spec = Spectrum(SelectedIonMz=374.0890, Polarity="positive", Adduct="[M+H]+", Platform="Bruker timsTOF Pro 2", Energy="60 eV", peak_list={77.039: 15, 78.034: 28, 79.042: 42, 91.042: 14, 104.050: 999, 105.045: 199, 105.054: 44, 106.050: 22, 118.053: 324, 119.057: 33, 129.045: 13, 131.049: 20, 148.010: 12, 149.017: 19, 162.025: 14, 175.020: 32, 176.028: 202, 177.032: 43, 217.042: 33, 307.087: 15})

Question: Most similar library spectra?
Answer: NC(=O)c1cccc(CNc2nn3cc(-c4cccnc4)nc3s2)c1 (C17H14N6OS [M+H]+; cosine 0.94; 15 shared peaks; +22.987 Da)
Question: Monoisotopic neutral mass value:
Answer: 373.0809
Question: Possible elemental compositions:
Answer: C17H13F2N5OS (+2.2 ppm), C16H21ClFN3S2 (-8.6 ppm), C9H14F3N7O4S (+10.0 ppm); 138 CHNOPSFCl formulas within 10 ppm
Question: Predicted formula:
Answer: C17H13F2N5OS
Question: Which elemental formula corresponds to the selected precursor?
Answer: C17H14F2N5OS+
Question: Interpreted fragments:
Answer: 104.050 C7H6N+
Question: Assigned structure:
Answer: FC(F)Oc1cccc(CNc2nn3cc(-c4cccnc4)nc3s2)c1
Question: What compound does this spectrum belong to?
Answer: N-{[3-(difluoromethoxy)phenyl]methyl}-6-(pyridin-3-yl)imidazo[2,1-b][1,3,4]thiadiazol-2-amine
